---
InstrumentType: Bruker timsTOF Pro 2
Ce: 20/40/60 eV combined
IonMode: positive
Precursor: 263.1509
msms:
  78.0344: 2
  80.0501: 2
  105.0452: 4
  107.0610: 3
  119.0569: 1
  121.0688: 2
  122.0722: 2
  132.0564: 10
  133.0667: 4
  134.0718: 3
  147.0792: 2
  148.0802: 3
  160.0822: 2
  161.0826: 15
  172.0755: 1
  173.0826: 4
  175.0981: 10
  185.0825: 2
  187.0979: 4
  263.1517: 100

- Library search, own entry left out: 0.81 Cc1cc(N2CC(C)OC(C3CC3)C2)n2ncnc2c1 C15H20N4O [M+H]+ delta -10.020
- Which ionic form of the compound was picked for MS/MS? [M+H]+
- Neutral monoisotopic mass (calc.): 262.1430
- Candidate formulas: C13H18N4O2 (+2.5 ppm), C11H23N2O3P (-3.8 ppm), C8H18F4N4O (+7.4 ppm); 8 CHNOPSFCl formulas within 10 ppm
- What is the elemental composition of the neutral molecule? C13H18N4O2
- Top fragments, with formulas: 187.0979 C10H11N4+; 175.0981 C9H11N4+; 173.0826 C9H9N4+; 161.0826 C8H9N4+; 132.0564 C7H6N3+
- Structure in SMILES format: COCC1CN(c2cc(C)cc3ncnn23)CCO1
